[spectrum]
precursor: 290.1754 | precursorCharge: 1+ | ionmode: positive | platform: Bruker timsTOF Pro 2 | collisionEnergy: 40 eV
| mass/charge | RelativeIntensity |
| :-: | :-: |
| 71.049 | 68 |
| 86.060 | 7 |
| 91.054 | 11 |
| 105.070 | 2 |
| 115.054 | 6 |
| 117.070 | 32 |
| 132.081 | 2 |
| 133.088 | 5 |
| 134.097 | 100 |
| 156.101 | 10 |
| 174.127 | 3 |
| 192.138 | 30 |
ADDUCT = [M+H]+
FORMULA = C17H23NO3
SMILES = CC1COC(c2ccccc2)C(C)N1C(=O)C1CCCO1
NAME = 3,5-dimethyl-4-(oxolane-2-carbonyl)-2-phenylmorpholine
